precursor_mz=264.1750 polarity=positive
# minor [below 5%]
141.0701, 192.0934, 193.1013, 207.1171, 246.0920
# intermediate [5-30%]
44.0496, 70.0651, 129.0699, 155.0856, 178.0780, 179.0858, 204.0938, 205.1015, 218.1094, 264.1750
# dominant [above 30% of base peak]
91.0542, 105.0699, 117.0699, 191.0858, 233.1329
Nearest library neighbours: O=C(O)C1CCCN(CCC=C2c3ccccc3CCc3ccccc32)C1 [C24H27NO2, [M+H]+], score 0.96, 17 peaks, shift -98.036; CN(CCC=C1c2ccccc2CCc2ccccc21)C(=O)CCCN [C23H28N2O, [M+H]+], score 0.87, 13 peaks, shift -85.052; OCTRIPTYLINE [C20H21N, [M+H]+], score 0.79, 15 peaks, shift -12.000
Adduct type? [M+H]+
Exact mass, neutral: 263.1674
Molecular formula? C19H21N
Which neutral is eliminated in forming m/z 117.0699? C10H13N
Structural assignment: CNCCC=C1c2ccccc2CCc2ccccc21
Give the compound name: nortriptyline
MS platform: Orbitrap ID-X
Collision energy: NCE 30
